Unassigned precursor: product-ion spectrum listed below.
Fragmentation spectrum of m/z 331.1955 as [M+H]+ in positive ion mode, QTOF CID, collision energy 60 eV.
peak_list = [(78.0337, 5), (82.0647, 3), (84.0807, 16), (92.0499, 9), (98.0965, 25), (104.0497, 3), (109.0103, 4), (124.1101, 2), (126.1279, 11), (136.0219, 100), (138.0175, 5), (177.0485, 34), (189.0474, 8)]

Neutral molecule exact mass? 330.1878. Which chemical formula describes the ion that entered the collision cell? C18H27N4S+. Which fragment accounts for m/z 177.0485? C9H9N2S+. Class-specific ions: 84.0807 = tetrahydropyridinium (piperidine type). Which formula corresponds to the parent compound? C18H26N4S. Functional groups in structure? secondary amine; tertiary amine; pyridine; piperidine; thiazole. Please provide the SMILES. CC(C)N1CCC(NCCc2nc(-c3ccccn3)cs2)CC1. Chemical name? 1-(propan-2-yl)-N-{2-[4-(pyridin-2-yl)-1,3-thiazol-2-yl]ethyl}piperidin-4-amine.
